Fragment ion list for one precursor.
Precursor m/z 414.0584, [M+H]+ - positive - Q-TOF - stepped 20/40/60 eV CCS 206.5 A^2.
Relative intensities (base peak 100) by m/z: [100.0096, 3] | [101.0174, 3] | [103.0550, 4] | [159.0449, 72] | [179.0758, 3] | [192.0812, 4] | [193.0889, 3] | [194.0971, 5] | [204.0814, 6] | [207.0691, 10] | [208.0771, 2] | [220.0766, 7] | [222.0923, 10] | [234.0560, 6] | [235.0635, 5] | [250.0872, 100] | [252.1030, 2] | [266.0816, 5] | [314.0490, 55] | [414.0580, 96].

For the [M+H]+ case the neutral comes to 414.0584 - 1.0073 = 413.0511 Da.
Within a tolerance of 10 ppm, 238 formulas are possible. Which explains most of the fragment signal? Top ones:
C18H13FN5O2PS -0.1 ppm, 100%
C12H12F4N5O5P -0.2 ppm, 100%
C13H14F3N3O7S +1.6 ppm, 100%
C14H10F3N7O3S -1.6 ppm, 100%
C19H15N3O4S2 +1.8 ppm, 100%
Tied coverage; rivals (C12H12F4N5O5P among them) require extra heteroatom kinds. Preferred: C19H15N3O4S2, +1.8 ppm, RDBE 14.
Assigned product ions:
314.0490 C16H12NO4S+, loss of C3H4N2S
250.0872 C16H12NO2+, loss of C3H4N2O2S2
234.0560 C15H8NO2+, loss of C4H8N2O2S2
222.0923 C15H12NO+, loss of C4H4N2O3S2
220.0766 C15H10NO+, loss of C4H6N2O3S2
204.0814 C15H10N+, loss of C4H6N2O4S2
159.0449 C10H7O2+, loss of C9H9N3O2S2
Substructures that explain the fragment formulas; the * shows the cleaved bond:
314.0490 *S(=O)(=O)c1ccc(NC(=O)c2oc3ccccc3c2C)cc1
250.0872 *c1ccc(NC(=O)c2oc3ccccc3c2C)cc1
234.0560 *c1ccc(NC(=O)c2oc3ccccc3c2*)cc1
159.0449 *C(=O)c1oc2ccccc2c1C
The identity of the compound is Cc1c(C(=O)Nc2ccc(S(=O)(=O)Nc3nccs3)cc2)oc2ccccc12, formula C19H15N3O4S2.
